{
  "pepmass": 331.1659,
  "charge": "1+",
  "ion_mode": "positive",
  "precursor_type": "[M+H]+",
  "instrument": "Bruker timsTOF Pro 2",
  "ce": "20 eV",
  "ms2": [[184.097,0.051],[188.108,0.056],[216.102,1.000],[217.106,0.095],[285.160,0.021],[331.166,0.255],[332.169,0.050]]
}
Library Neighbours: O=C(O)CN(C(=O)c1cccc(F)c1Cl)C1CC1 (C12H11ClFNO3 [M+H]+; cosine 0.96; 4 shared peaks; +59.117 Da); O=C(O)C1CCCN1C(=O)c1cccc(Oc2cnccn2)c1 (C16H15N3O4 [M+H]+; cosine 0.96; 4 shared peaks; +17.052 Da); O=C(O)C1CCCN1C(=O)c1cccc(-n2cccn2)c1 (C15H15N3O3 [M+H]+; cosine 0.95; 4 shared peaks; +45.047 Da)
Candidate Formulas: C11H28ClN4O3P (-0.4 ppm), C18H22N2O4 (+2.0 ppm), C16H27O5P (-3.0 ppm); 47 CHNOPSFCl formulas within 10 ppm
Formula: C18H22N2O4
Precursor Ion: C18H23N2O4+
Smiles: O=C(O)C1CCCN1C(=O)CCCN1C(=O)CCc2ccccc21
Name: (2R)-1-[4-(2-oxo-1,2,3,4-tetrahydroquinolin-1-yl)butanoyl]pyrrolidine-2-carboxylic acid
